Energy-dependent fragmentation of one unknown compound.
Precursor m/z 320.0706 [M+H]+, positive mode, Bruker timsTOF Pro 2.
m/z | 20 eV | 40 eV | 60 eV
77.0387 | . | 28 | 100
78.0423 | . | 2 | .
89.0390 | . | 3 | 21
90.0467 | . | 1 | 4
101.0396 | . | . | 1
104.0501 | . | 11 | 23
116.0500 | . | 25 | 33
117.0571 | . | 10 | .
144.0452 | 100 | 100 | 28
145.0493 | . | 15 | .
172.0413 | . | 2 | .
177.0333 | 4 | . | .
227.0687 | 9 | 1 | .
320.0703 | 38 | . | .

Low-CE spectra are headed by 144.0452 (C9H6NO+); high-CE spectra are headed by 77.0387 (C6H5+).
1. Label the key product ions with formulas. 144.0452 C9H6NO+, 116.0500 C8H6N+, 77.0387 C6H5+
2. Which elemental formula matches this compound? C14H13N3O4S
3. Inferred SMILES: CCS(=O)(=O)Cc1noc(-c2cc(-c3ccccc3)no2)n1
